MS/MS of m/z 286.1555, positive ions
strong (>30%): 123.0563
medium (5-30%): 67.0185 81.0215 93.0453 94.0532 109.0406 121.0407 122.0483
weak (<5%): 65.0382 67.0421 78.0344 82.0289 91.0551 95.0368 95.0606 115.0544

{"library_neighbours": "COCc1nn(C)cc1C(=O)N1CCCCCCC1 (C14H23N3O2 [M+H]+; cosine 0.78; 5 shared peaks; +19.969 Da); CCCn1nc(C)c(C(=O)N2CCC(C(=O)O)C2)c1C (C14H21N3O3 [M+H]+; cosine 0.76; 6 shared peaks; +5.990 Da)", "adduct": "[M+H]+", "formula": "C16H19N3O2", "fragments": "123.0563 C6H7N2O+; 122.0483 C6H6N2O+; 121.0407 C6H5N2O+; 109.0406 C5H5N2O+; 94.0532 C5H6N2+", "smiles": "COCc1nn(C)cc1C(=O)N1CCC1c1ccccc1", "instrument": "Bruker timsTOF Pro 2", "collision_energy": "60 eV", "ccs": "164.4"}
